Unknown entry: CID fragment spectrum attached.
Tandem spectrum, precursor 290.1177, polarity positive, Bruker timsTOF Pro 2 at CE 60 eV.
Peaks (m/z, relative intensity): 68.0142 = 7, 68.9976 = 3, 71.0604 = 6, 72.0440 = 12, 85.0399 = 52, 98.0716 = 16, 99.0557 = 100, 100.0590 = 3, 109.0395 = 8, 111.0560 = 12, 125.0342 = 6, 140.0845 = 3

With [M+H]+ as the ion type, we get M = 290.1177 - 1.0073 = 289.1104.
Taking C11H19N3O4S from the 33 candidates at 10 ppm (+2.8 ppm error, RDBE 4).
Product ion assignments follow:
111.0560 C5H7N2O+, loss of C6H13NO3S
109.0395 C5H5N2O+, loss of C6H15NO3S
99.0557 C4H7N2O+, loss of C7H13NO3S
85.0399 C3H5N2O+, loss of C8H15NO3S
72.0440 C3H6NO+, loss of C8H14N2O3S
Note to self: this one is CCCCS(=O)(=O)N(C)CC(=O)Nc1cc(C)on1, C11H19N3O4S.
